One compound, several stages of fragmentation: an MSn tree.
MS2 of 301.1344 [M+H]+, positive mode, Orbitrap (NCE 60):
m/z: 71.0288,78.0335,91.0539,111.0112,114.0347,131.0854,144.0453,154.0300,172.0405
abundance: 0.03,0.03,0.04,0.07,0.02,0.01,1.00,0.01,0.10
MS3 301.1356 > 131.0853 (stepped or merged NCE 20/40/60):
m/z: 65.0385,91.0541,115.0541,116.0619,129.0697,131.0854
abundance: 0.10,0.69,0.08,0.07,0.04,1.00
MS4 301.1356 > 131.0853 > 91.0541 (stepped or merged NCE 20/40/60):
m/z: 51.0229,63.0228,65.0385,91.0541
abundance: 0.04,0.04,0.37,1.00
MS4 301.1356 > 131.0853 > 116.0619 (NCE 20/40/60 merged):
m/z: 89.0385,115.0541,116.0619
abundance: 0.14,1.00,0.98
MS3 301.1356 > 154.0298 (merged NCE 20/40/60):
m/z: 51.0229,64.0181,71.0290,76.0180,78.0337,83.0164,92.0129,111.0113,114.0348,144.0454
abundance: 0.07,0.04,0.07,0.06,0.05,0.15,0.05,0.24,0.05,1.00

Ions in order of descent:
C17H18FN2O2+ -(C7H7FN2O2)-> C10H11+ -(C3H4)-> C7H7+
C17H18FN2O2+ -(C7H7FN2O2)-> C10H11+ -(CH3)-> C9H8+
C17H18FN2O2+ -(C10H13N)-> C7H5FNO2+
FORMULA	C17H17FN2O2
NAME	3-fluoro-5-methoxy-2-(3-phenylpyrrolidine-1-carbonyl)pyridine
SMILES	COc1cnc(C(=O)N2CCC(c3ccccc3)C2)c(F)c1
